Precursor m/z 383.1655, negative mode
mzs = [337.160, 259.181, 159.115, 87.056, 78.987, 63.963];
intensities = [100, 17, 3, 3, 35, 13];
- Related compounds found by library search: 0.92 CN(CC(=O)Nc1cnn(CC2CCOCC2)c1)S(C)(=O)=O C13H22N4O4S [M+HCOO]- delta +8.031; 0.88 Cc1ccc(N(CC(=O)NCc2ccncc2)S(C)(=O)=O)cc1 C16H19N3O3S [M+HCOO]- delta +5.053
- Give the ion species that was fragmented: [M+HCOO]-
- what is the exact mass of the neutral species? 338.1664
- Proposed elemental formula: C17H26N2O3S
- Formula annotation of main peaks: 337.160 C17H25N2O3S-, 259.181 C16H23N2O-, 87.056 C3H7N2O-, 78.987 CH3O2S-, 63.963 O2S-
- Which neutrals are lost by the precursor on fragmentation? CH2O2 (formic acid from the adduct) to 337.160
- Translate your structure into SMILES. CN(CC(=O)NCC1CC(C(C)C)c2ccccc21)S(C)(=O)=O
- Title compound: 2-(N-methylmethanesulfonamido)-N-{[(1R,3S)-3-(propan-2-yl)-2,3-dihydro-1H-inden-1-yl]methyl}acetamide
- Instrument: Bruker timsTOF Pro 2
- Collision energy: 20/40/60 eV combined
- Collision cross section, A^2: 191.7
